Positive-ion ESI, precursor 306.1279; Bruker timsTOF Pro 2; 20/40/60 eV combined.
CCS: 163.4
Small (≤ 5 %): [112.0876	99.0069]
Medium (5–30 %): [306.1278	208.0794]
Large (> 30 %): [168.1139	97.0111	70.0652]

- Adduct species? [M+H]+
- Predicted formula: C15H19N3O2S
- Tentative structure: C(Cc1cccs1)C(=O)N1CCCC1c1noc(CC)n1
- Library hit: 1-[2-(5-ethyl-1,2,4-oxadiazol-3-yl)pyrrolidin-1-yl]-3-(thiophen-2-yl)propan-1-one
